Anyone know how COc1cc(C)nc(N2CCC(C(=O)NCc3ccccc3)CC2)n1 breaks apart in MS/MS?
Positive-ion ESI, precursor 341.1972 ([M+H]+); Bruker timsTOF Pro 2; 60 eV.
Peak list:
INTENSE: 91.0545,123.0557,152.0823,178.0980
MODERATE: 69.0448,83.0241,95.0608,96.0447,164.0820,190.0978,204.1130,206.1286
FAINT: 65.0386,121.0763,162.0669,177.0900
